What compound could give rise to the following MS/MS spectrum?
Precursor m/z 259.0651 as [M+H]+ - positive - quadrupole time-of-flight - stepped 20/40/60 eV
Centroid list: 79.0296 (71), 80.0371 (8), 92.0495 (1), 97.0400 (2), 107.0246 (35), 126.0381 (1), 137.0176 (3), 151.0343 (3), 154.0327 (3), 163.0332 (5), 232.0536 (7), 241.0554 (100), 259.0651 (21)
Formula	C12H10N4OS
Smiles	Cc1sc(NC(=O)c2cnccn2)c(C#N)c1C
